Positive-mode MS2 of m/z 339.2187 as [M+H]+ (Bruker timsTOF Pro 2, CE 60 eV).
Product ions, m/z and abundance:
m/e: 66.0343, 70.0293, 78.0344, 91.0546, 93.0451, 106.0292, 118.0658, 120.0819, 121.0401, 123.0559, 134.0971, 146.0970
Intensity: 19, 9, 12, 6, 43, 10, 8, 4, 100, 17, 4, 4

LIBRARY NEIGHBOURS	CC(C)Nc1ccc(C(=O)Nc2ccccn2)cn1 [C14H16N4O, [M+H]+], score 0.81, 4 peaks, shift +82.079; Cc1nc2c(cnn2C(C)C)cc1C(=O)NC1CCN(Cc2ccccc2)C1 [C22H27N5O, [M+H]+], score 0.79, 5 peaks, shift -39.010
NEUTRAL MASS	338.2107
CANDIDATE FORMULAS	C12H28ClFN8 (+1.4 ppm), C20H26N4O (+2.3 ppm), C13H23FN10 (+6.8 ppm), C14H31ClN4O3 (+8.7 ppm); 24 CHNOPSFCl formulas within 10 ppm
FORMULA	C20H26N4O
FRAGMENTS	123.0559 C6H7N2O+; 121.0401 C6H5N2O+; 93.0451 C5H5N2+; 78.0344 C5H4N+; 66.0343 C4H4N+
SMILES	Cc1cccc(N2CCN(C(=O)c3ccc(NC(C)C)nc3)CC2)c1
